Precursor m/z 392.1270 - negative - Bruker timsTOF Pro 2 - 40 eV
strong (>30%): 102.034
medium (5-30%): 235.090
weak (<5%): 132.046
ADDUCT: [M-H]-
FORMULA: C21H19N3O5
SMILES: O=C(O)C1CN(C(=O)c2nn(Cc3ccccc3)c(=O)c3ccccc23)CCO1
